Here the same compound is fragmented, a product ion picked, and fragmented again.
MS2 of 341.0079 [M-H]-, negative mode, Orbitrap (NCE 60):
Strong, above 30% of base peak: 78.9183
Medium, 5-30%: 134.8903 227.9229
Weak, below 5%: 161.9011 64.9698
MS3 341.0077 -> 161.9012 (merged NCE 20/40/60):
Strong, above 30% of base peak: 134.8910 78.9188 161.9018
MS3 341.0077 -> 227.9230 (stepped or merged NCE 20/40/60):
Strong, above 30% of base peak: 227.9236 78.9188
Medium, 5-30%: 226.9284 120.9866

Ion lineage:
C12H14BrN4OS- -(C6H11NO)-> C6H3BrN3S-
Formula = C12H15BrN4OS
Smiles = Brc1cc2ncnc(NCCN3CCOCC3)c2s1
